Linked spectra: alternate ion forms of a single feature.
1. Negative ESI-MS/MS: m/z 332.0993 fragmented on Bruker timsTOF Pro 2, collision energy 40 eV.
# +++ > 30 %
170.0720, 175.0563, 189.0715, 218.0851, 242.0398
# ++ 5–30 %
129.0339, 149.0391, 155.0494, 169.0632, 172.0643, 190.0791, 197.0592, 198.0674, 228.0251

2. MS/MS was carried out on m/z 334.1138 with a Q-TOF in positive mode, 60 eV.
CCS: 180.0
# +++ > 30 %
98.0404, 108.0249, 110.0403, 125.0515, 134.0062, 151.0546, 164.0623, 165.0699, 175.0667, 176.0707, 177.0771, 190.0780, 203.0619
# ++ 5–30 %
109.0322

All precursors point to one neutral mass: 333.1066 from 332.0993 as [M-H]-; 333.1065 from 334.1138 as [M+H]+.
Formula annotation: C15H16FN5OS. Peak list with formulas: from the [M-H]- precursor, 218.0851 C10H9FN5-, 170.0720 C10H8N3-. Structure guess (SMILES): C=CCSCC(=O)Nc1cc(-n2nnnc2C2CC2)ccc1F.
